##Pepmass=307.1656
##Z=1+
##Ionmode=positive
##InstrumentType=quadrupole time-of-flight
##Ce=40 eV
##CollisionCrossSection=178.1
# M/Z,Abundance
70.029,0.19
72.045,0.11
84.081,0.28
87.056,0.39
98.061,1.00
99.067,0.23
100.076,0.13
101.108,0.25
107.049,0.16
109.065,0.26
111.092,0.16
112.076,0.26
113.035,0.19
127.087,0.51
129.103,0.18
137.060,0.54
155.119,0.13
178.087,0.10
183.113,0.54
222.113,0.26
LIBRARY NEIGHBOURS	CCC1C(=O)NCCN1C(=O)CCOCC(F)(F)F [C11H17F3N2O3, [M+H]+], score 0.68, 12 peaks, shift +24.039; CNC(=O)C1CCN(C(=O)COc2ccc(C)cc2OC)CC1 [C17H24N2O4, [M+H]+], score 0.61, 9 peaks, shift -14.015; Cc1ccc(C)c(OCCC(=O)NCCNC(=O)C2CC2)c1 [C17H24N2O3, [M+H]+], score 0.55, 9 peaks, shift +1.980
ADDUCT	[M+H]+
FORMULA	C16H22N2O4
FRAGMENTS	222.113 C12H16NO3+, 183.113 C9H15N2O2+, 137.060 C8H9O2+, 127.087 C6H11N2O+, 112.076 C6H10NO+, 98.061 C5H8NO+, 87.056 C3H7N2O+, 84.081 C5H10N+
RDBE	7
SMILES	CCC1C(=O)NCCN1C(=O)CCOc1ccc(OC)cc1
NAME	3-ethyl-4-[3-(4-methoxyphenoxy)propanoyl]piperazin-2-one
